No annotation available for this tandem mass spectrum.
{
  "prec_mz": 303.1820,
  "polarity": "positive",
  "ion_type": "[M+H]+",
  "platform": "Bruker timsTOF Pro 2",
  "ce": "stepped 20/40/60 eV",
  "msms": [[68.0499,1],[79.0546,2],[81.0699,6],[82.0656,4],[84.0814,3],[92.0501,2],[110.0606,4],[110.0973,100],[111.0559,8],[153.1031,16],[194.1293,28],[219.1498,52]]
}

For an [M+H]+ ion, the uncharged species has mass 303.1820 - 1.0073 = 302.1747 Da.
16 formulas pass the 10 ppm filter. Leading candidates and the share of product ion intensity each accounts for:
C16H22N4O2 +1.5 ppm, 100%
C13H23FN4O3 -2.3 ppm, 77%
C9H19FN10O +6.6 ppm, 100%
C13H26N4O2S -9.7 ppm, 77%
Rather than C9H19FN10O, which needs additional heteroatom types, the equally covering C16H22N4O2 is selected (+1.5 ppm, RDBE 8).
Assign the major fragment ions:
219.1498 C13H19N2O+, loss of C3H4N2O
194.1293 C10H16N3O+, loss of C6H7NO
153.1031 C8H13N2O+, loss of C8H10N2O
111.0559 C5H7N2O+, loss of C11H16N2O
110.0973 C7H12N+, loss of C9H11N3O2
82.0656 C5H8N+, loss of C11H15N3O2
81.0699 C6H9+, loss of C10H14N4O2
Confirmed: Cc1cccc(OC2CCN(C(C)c3nnc(C)o3)CC2)n1 (C16H22N4O2).
The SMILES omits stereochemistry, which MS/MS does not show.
